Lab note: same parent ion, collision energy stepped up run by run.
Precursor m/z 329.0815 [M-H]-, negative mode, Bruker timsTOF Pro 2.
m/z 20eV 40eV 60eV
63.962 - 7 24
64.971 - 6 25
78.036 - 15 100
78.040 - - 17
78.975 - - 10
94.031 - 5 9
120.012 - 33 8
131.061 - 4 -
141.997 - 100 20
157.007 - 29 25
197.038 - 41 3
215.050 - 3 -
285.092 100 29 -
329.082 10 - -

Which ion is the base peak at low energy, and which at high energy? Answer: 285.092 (C12H17N2O4S-) and 78.036 (C5H4N-), respectively.
fragments	285.092 C12H17N2O4S-; 197.038 C8H9N2O2S-; 157.007 C5H5N2O2S-; 141.997 C5H4NO2S-; 120.012 C3H6NO2S-; 78.040 C2H8NS-; 78.036 C5H4N-; 64.971 HO2S-
formula	C13H18N2O6S
smiles	CC(COC1CCOC1)NS(=O)(=O)c1ccc(C(=O)O)nc1
